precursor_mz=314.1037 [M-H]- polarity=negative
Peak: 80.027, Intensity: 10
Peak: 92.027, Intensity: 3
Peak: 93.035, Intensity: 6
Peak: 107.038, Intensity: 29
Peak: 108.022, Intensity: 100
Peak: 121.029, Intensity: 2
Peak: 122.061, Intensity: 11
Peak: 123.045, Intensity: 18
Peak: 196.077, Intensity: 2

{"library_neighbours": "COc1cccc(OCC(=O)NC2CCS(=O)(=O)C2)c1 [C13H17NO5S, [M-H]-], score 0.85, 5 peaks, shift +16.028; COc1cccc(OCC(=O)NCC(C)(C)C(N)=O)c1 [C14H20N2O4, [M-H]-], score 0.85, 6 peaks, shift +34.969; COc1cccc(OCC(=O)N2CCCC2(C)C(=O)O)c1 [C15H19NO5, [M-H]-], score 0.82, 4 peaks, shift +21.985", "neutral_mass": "315.1107", "formula": "C17H17NO5", "name": "3-{[2-(3-methoxyphenoxy)acetamido]methyl}benzoic acid", "smiles": "COc1cccc(OCC(=O)NCc2cccc(C(=O)O)c2)c1", "instrument": "Bruker timsTOF Pro 2", "collision_energy": "60 eV", "ccs": "173.4"}
